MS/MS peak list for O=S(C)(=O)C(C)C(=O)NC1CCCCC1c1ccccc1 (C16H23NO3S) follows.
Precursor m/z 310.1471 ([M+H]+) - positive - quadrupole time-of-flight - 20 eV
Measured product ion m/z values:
159.117	100	C12H15+
91.054	59	C7H7+
152.038	22	C4H10NO3S+
81.070	17	C6H9+
310.148	13	C16H24NO3S+
117.070	4	C9H9+
Ion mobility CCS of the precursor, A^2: 164.8
